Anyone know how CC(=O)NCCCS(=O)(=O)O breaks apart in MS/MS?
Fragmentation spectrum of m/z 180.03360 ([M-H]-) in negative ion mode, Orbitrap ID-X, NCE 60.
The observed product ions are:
peakList <- data.frame(mz_array = c(58.02926, 79.95667, 80.96454),
  intensity_array = c(3, 100, 7))
